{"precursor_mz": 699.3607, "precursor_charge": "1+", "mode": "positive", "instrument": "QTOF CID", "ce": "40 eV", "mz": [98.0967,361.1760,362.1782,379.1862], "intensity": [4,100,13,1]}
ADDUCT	[2M+Na]+
FORMULA	C18H22N6O
FRAGMENTS	98.0967 C6H12N+
RDBE	11
SMILES	Cc1cc(C)n(-c2ccc(-c3noc(CN4CCCC4C)n3)cn2)n1
NAME	2-(3,5-dimethyl-1H-pyrazol-1-yl)-5-{5-[(2-methylpyrrolidin-1-yl)methyl]-1,2,4-oxadiazol-3-yl}pyridine
